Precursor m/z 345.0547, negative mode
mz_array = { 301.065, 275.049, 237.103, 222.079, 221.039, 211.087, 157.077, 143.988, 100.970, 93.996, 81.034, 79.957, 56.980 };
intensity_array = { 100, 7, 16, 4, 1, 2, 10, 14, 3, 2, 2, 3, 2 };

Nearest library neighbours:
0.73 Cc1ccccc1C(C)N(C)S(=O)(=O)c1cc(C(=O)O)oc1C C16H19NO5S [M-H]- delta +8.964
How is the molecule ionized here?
[M-H]-
Give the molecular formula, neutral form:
C16H14N2O5S
Formula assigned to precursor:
C16H13N2O5S-
Unsaturation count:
11
Give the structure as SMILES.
C(=O)(O)c1cc(S(=O)(=O)N(C)c2cccc3cccnc23)c(C)o1
MS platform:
Orbitrap ID-X
Collision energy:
NCE 20
